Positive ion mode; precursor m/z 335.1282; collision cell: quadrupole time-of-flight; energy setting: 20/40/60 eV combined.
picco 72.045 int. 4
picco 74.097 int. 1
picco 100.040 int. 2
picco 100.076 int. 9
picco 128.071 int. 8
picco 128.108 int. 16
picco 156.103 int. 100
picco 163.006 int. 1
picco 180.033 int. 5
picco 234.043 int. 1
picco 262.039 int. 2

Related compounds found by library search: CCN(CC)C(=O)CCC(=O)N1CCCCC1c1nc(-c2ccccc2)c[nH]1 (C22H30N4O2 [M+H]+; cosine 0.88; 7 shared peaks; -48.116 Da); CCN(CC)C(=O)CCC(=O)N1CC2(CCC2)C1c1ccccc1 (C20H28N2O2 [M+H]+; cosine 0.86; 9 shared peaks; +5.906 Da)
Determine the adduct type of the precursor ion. [M+H]+
Mass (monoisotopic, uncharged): 334.1197
MolecularFormula: C16H19ClN4O2
Connectivity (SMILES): CCN(CC)C(=O)CCC(=O)Nc1ccc2cc(Cl)cnc2n1
